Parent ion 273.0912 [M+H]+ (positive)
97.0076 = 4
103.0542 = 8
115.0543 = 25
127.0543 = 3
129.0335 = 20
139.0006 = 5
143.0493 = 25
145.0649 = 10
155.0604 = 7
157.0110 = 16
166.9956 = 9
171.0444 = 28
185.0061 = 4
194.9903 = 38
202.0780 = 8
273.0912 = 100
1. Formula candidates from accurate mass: C19H12O2 (+0.7 ppm), C8H17FN2O5S (-1.1 ppm), C14H15F3S (-2.7 ppm); 20 CHNOPSFCl formulas within 5 ppm
2. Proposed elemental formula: C19H12O2
3. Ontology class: Flavonoids / Flavones
4. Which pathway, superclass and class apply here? Shikimates and Phenylpropanoids; Flavonoids
5. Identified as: alpha-Naphthoflavone
6. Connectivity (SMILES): O=c1cc(-c2ccccc2)oc2c1ccc1ccccc12
7. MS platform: Orbitrap ID-X
8. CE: merged NCE 20/60
